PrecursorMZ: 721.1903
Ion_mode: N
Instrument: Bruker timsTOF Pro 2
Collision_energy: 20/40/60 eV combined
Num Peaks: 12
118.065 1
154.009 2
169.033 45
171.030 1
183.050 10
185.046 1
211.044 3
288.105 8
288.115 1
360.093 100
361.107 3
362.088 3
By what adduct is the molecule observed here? [2M-H]-. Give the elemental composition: C18H19NO5S. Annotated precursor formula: C36H37N2O10S2-. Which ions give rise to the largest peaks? 288.105 C16H18NO2S-, 169.033 C8H9O2S-. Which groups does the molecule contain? carboxylic acid, amide, sulfone, benzene ring. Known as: 2-{N-benzyl-1-[4-(ethanesulfonyl)phenyl]formamido}acetic acid. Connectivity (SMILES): CCS(=O)(=O)c1ccc(C(=O)N(CC(=O)O)Cc2ccccc2)cc1.
